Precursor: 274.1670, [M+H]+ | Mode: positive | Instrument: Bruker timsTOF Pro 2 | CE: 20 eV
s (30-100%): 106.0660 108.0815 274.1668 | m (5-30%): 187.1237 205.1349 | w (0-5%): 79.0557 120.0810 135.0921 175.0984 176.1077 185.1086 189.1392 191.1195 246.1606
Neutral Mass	273.1590
Precursor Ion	C14H20N5O+
Formula	C14H19N5O
Smiles	Cc1cncc(CN2CCC(O)(Cn3ccnn3)C2)c1
